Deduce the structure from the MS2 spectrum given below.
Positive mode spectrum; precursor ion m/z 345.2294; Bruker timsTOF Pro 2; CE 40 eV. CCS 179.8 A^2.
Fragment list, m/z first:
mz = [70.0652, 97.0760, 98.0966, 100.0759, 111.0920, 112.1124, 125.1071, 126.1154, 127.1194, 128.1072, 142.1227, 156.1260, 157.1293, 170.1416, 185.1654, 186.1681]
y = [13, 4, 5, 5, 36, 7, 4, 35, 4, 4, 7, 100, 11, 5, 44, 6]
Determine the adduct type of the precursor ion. [M+H]+. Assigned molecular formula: C19H28N4O2. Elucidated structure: CCC1CN(Cc2nc(Cc3ccccc3)no2)CCN1CCOC.
